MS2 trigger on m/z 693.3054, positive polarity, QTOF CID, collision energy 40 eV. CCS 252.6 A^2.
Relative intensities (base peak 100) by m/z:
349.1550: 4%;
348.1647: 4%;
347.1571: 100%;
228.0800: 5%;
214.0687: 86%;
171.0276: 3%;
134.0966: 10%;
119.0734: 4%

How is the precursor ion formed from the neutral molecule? [2M+H]+. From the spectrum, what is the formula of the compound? C19H20F2N2O2. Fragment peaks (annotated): 347.1571 C19H21F2N2O2+; 134.0966 C9H12N+. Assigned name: 1-[4-(difluoromethoxy)benzoyl]-4-methyl-2-phenylpiperazine. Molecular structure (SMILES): CN1CCN(C(=O)c2ccc(OC(F)F)cc2)C(c2ccccc2)C1.
